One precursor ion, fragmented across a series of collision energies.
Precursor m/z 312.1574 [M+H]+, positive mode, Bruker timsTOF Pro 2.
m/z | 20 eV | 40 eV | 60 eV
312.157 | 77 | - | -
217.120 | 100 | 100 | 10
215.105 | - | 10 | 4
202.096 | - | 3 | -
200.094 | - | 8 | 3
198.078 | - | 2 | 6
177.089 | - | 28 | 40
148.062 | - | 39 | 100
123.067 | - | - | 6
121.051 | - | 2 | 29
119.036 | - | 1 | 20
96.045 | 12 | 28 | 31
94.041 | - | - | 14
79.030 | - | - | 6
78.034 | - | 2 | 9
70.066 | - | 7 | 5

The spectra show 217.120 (C10H13N6+) as the strongest signal at low energy, with 148.062 (C6H6N5+) taking its place at high energy.
{"fragments": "217.120 C10H13N6+, 177.089 C7H9N6+, 148.062 C6H6N5+, 119.036 C5H3N4+, 96.045 C5H6NO+", "formula": "C15H17N7O", "smiles": "Cn1ncc2c(N)nc(N3CCC(Oc4cccnc4)C3)nc21"}
